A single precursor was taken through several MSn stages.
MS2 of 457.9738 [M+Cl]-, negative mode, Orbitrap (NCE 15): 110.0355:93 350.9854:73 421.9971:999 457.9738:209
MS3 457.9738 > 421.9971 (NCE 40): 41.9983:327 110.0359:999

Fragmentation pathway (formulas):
C17H12Cl4N5O2- -(ClH)-> C17H11Cl3N5O2-
Formula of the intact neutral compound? C17H12Cl3N5O2. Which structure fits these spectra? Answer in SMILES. NC(=O)c1nnn(Cc2cc(Cl)c(C(=O)c3ccc(Cl)cc3)c(Cl)c2)c1N. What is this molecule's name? Carboxyamidotriazole.
